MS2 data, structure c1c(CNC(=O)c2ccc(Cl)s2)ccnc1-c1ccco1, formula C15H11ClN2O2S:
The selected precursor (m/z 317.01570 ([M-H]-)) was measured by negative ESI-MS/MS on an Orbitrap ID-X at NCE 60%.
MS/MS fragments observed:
**ABUNDANT, 30-100%** 116.95640, 80.97976 [C4HS-]
**LESS ABUNDANT, 5-30%** 144.04467
**LOW ABUNDANCE, 0-5%** 44.99762
